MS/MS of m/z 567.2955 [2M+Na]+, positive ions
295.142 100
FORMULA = C16H20N2O2
PRECURSOR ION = C32H40N4NaO4+
FRAGMENTS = 295.142 C16H20N2NaO2+
INSTRUMENT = Bruker timsTOF Pro 2
COLLISION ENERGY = 20 eV
CCS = 231.7
